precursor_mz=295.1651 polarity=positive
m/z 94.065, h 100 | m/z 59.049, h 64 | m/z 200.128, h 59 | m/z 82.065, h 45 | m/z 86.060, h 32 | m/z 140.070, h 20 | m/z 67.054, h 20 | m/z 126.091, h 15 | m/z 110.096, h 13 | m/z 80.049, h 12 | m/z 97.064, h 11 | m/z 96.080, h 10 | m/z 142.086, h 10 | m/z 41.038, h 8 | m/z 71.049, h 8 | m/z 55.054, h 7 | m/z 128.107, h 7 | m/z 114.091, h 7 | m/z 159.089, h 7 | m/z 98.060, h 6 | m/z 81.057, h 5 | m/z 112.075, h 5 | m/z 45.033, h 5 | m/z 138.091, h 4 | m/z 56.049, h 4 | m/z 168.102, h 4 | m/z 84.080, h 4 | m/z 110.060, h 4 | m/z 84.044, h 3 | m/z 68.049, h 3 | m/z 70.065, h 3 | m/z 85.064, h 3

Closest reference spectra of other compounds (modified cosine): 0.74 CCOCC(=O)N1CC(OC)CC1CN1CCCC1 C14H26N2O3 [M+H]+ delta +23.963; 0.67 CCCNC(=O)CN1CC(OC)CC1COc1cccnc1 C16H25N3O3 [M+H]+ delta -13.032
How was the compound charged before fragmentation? [M+H]+
Determine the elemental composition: C15H22N2O4
Annotate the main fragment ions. 200.128 C10H18NO3+; 94.065 C6H8N+; 86.060 C4H8NO+; 82.065 C5H8N+; 59.049 C3H7O+
Which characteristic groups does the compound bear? amide, methoxy, pyridine, pyrrolidine
Structure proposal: CCOCC(=O)N1CC(OC)CC1COc1cccnc1
Instrument: Orbitrap ID-X
Which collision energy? NCE 60%
